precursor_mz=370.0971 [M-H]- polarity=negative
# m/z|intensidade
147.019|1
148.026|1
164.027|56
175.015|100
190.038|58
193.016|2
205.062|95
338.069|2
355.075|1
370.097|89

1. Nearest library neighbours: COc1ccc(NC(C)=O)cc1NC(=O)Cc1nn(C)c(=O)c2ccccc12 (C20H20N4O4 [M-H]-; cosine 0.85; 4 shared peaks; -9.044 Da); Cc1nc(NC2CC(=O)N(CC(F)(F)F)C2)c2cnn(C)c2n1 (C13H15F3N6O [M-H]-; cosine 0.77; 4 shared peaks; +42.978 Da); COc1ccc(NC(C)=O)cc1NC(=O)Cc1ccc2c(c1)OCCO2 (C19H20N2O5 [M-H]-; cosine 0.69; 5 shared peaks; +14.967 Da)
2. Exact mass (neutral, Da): 371.1037
3. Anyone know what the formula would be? C19H18ClN3O3
4. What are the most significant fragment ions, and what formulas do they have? 205.062 C10H9N2O3-, 164.027 C9H7ClN-
5. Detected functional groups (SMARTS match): amide; methoxy; benzene ring; indole; aryl chloride
6. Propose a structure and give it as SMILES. COc1ccc(NC(C)=O)cc1NC(=O)c1c(Cl)c2ccccc2n1C
7. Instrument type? Bruker timsTOF Pro 2
8. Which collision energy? 20/40/60 eV combined
9. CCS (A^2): 191.7
